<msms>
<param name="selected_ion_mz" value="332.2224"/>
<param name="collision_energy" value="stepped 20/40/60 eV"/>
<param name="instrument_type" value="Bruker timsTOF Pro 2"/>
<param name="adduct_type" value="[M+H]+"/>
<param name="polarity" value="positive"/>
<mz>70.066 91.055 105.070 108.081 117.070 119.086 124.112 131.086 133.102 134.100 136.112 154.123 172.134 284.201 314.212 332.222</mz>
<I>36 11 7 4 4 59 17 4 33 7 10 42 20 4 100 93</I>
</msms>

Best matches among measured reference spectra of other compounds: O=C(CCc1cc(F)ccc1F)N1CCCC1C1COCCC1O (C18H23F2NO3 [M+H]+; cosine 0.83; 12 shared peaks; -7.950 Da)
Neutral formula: C20H29NO3
Exercise: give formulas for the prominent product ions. 314.212 C20H28NO2+; 154.123 C9H16NO+; 133.102 C10H13+; 119.086 C9H11+; 70.066 C4H8N+
What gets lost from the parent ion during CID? H2O (water) to 314.212
Proposed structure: c1c(C)cc(C)cc1CCC(=O)N1CCCC1C1COCCC1O
